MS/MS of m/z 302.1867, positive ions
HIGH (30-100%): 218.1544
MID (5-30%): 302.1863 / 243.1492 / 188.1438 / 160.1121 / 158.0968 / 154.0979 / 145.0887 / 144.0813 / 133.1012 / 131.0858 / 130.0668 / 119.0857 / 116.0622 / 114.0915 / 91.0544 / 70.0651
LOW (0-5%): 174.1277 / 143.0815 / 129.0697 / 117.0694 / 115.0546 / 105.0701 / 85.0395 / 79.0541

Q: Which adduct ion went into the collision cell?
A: [M+H]+
Q: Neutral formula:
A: C17H23N3O2
Q: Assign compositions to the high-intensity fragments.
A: 218.1544 C14H20NO+; 145.0887 C10H11N+; 144.0813 C10H10N+
Q: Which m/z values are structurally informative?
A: 91.0544 = benzyl/tropylium
Q: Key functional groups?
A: tertiary amine; benzene ring; morpholine
Q: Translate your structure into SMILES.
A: Cc1ccc(C)cc1C1CN(Cc2nnc(C)o2)C(C)CO1
Q: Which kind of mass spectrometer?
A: Bruker timsTOF Pro 2
Q: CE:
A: 20/40/60 eV combined
Q: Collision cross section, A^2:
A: 172.1
